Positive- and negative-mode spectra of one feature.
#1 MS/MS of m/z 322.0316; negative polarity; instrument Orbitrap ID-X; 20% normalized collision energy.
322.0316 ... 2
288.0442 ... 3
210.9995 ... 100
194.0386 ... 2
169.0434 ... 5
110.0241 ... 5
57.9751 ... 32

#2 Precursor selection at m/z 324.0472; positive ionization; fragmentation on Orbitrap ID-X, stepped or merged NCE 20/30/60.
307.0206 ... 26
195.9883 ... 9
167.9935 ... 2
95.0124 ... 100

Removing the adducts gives 323.0389 from 322.0316 as [M-H]-, 323.0399 from 324.0472 as [M+H]+.
Which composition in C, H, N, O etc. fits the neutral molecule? C13H13N3O3S2. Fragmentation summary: from the [M-H]- precursor, 210.9995 C8H7N2OS2-; 169.0434 C7H9N2OS-; 110.0241 C5H4NO2-; 57.9751 CNS-. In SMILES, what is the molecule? Cc1sc(NC(=S)NC(=O)c2ccco2)c(C(N)=O)c1C.
